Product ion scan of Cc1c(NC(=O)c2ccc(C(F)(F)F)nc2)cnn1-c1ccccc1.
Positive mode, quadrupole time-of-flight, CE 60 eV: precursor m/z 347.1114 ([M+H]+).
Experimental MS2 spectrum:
peak_mz	Abundance	annotation
77.040	12
96.025	12
103.055	4
117.058	3
118.066	9
126.016	18
130.066	10
145.077	5
146.022	100	C6H3F3N+
164.033	2
172.088	2
174.017	16	C7H3F3NO+
Ion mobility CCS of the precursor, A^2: 185.5
